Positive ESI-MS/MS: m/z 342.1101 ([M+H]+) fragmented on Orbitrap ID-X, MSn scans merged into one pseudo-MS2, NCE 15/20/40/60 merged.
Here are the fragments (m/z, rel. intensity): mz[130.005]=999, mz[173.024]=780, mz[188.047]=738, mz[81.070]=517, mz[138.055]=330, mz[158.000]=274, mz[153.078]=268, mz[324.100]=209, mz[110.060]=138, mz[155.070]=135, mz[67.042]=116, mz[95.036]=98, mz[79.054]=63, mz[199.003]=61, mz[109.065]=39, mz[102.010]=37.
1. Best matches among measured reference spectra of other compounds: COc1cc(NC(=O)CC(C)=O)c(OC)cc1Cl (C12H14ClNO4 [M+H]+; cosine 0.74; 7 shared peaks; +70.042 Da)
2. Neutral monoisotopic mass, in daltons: 341.1030
3. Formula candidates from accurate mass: C20H14F3NO (+0.2 ppm), C16H20ClNO5 (-0.5 ppm), C10H21ClN5O4P (+2.5 ppm), C9H17ClFN7O4 (+4.0 ppm); 39 CHNOPSFCl formulas within 5 ppm
4. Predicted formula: C16H20ClNO5
5. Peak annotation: 188.047 C8H11ClNO2+, 173.024 C10H5O3+, 81.070 C6H9+
6. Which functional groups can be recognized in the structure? carboxylic acid; amide; methoxy; benzene ring; aryl chloride
7. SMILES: COc1cc(NC(=O)C2CCCCC2C(=O)O)c(OC)cc1Cl
